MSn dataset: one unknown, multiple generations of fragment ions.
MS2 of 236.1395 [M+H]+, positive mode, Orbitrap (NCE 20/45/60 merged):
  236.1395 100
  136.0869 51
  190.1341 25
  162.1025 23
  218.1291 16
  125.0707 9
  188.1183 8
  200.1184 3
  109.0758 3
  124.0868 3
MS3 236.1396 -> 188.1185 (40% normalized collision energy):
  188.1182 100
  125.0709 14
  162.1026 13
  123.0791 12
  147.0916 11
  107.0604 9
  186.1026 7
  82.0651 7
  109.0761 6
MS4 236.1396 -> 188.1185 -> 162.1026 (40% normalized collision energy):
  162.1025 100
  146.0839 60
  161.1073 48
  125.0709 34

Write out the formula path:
C12H18N3O2+ -(CH4O2)-> C11H14N3+ -(C2H2)-> C9H12N3+
Chemical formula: C12H17N3O2. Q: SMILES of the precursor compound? Cc1cc(C)nc(N2CCC(C(=O)O)CC2)n1.
